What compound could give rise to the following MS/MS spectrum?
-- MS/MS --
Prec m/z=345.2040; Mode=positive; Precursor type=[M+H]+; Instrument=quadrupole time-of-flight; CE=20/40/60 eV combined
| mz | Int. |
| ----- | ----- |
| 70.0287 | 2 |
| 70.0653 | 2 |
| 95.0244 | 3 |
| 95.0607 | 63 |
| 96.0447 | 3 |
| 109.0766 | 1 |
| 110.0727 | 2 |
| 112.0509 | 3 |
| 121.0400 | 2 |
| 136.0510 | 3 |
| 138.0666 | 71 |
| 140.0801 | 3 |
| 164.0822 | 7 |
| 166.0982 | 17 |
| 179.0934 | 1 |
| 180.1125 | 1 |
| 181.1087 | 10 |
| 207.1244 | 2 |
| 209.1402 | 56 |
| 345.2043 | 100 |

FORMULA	C17H24N6O2
SMILES	CCOc1ccnc(N2CCN(C(=O)CCc3cnn(C)c3)CC2)n1
